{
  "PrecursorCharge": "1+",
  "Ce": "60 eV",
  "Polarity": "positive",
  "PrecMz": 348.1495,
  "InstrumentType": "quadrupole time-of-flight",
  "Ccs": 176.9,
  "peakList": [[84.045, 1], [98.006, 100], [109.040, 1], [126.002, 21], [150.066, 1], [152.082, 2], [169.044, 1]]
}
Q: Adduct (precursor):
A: [M+H]+
Q: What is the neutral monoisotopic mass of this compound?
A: 347.1416
Q: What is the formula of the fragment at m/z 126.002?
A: C5H4NOS+
Q: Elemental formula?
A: C16H21N5O2S
Q: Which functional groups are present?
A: amide; piperazine; thiazole; pyrimidine
Q: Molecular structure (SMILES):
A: CCOc1cc(C)nc(N2CCN(C(=O)c3cnc(C)s3)CC2)n1
Q: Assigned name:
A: 4-ethoxy-6-methyl-2-[4-(2-methyl-1,3-thiazole-5-carbonyl)piperazin-1-yl]pyrimidine
